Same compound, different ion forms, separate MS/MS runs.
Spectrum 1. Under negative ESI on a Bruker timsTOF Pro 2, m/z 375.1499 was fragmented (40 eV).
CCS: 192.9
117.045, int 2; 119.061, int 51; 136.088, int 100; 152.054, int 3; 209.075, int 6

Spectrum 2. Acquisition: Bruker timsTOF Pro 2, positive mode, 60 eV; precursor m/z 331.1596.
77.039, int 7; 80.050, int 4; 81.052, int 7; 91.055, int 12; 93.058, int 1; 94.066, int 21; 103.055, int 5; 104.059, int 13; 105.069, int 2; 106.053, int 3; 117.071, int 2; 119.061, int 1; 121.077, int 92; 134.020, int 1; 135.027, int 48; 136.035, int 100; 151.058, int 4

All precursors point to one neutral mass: 330.1517 from 375.1499 as [M+HCOO]-, 330.1523 from 331.1596 as [M+H]+.
Proposed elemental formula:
C17H22N4OS
Which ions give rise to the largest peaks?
from the [M+HCOO]- precursor, 209.075 C10H13N2OS-, 152.054 C8H10NS-, 136.088 C7H10N3-, 119.061 C7H7N2-
SMILES:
CSc1ccccc1C(C)NC(=O)NC1CCCc2cn[nH]c21
Any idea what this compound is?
1-[(1S)-1-[2-(methylsulfanyl)phenyl]ethyl]-3-(4,5,6,7-tetrahydro-1H-indazol-7-yl)urea
